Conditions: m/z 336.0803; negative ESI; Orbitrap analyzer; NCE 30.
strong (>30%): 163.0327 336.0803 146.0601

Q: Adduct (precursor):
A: [M-H]-
Q: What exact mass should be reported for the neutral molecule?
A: 337.0885
Q: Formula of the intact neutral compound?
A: C18H15N3O2S
Q: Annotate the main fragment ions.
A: 163.0327 C8H7N2S-; 146.0601 C9H8NO-
Q: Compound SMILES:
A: Cc1ccc2nc(NC(=O)Cc3noc4ccc(C)cc34)sc2c1
